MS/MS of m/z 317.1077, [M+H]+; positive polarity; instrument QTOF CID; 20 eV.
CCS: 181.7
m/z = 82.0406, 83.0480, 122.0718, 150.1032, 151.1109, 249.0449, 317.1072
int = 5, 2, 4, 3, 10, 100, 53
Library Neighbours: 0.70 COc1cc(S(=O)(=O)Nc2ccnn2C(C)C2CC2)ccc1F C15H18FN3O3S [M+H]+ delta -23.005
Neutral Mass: 316.0994
Candidate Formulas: C20H13FN2O (-2.4 ppm), C14H21ClN2O2S (-2.5 ppm), C15H16N4O2S (+3.2 ppm), C7H12F4N8O2 (-4.8 ppm), C8H19ClFN6O2P (+7.8 ppm); 60 CHNOPSFCl formulas within 10 ppm
Formula: C15H16N4O2S
Fragments: 249.0449 C10H9N4O2S+; 122.0718 C6H8N3+; 82.0406 C3H4N3+
Smiles: N#Cc1cccc(S(=O)(=O)N(c2cn[nH]c2)C2CCCC2)c1
